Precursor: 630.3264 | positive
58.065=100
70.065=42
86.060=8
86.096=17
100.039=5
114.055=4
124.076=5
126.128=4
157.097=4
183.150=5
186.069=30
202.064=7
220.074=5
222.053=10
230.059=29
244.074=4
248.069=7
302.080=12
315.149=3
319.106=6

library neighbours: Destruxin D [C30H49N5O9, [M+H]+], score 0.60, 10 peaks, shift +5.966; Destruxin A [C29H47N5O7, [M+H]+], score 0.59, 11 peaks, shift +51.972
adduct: [M+H]+
candidate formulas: C29H48ClN5O8 (0.0 ppm), C32H45F5N3O2P (+3.4 ppm), C31H41F6N5O2 (+4.3 ppm), C28H53FNO9PS (+4.5 ppm); 210 CHNOPSFCl formulas within 5 ppm
formula: C29H48ClN5O8
precursor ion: C29H49ClN5O8+
diagnostic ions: 86.096 = leucine/isoleucine immonium; 70.065 = pyrrolinium (proline/pyrrolidine immonium)
class: Organic acids and derivatives > Peptidomimetics > Depsipeptides
groups: lactone, lactam, alcohol, pyrrolidine
smiles: CCC(C)C1NC(=O)C2CCCN2C(=O)C(CC(O)CCl)OC(=O)CCNC(=O)C(C)N(C)C(=O)C(C(C)C)N(C)C1=O
name: Destruxin chl
reported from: Metarhizium anisopliae
instrument: Orbitrap ID-X
collision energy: NCE 60
